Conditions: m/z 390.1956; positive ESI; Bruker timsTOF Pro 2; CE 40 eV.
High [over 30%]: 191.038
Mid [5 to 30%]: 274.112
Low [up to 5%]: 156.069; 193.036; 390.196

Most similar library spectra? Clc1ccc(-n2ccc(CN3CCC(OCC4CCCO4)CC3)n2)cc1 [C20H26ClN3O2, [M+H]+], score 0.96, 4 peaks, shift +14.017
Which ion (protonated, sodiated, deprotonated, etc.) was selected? [M+H]+
What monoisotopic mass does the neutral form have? 389.1870
Which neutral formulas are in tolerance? C12H30ClFN7O2P (+3.1 ppm), C21H28ClN3O2 (+3.4 ppm), C11H26ClF2N9O2 (+4.4 ppm), C15H28F4N3O2P (+7.2 ppm); 79 CHNOPSFCl formulas within 10 ppm
So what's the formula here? C21H28ClN3O2
List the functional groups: tertiary amine; benzene ring; piperidine; pyrazole; aryl chloride
Identify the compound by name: 1-{[1-(4-chlorophenyl)-1H-pyrazol-3-yl]methyl}-4-[(oxan-2-yl)methoxy]piperidine
Candidate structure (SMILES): C1(OCC2CCCCO2)CCN(Cc2ccn(-c3ccc(Cl)cc3)n2)CC1
